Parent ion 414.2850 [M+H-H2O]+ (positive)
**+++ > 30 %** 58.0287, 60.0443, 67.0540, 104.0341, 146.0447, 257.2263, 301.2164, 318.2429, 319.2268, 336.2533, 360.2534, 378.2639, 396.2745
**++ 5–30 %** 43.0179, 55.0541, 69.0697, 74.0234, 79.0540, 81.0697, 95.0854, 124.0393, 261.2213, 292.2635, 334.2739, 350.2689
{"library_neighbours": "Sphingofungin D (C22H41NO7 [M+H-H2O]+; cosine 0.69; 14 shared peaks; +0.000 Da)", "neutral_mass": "431.2883", "formula": "C22H41NO7", "rdbe": "3", "name": "Fumifungin", "smiles": "CCCCCCC(O)CCCCCCC=CC(O)C(OC(C)=O)C(O)C(N)C(=O)O", "reported_from": "Aspergillus fumigatus", "instrument": "Orbitrap ID-X, MSn scans merged into one pseudo-MS2", "collision_energy": "stepped or merged NCE 15/20/40/60"}
